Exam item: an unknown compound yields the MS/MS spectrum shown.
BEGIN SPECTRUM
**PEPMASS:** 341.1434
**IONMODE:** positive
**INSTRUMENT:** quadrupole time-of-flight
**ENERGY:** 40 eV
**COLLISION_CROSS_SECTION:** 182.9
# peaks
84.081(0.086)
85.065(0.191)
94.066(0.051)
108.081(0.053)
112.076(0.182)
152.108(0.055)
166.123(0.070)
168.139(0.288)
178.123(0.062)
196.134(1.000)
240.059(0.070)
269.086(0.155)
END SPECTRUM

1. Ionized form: [M+H]+
2. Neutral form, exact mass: 340.1354
3. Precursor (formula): C17H23ClFN2O2+
4. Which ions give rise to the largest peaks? 269.086 C13H15ClFN2O+, 240.059 C12H12ClFNO+, 196.134 C11H18NO2+, 168.139 C10H18NO+, 166.123 C10H16NO+, 112.076 C6H10NO+, 85.065 C5H9O+, 84.081 C5H10N+
5. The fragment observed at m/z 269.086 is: C13H15ClFN2O+
6. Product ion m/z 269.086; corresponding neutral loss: C4H8O
7. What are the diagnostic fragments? 84.081 = tetrahydropyridinium (piperidine type)
8. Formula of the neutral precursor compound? C17H22ClFN2O2
9. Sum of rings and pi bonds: 7
10. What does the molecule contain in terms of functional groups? amide; tertiary amine; benzene ring; piperidine; aryl fluoride; aryl chloride
11. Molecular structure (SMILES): O=C(Nc1ccc(F)c(Cl)c1)C1CCN(CC2CCCO2)CC1
12. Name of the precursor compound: N-(3-chloro-4-fluorophenyl)-1-[(oxolan-2-yl)methyl]piperidine-4-carboxamide
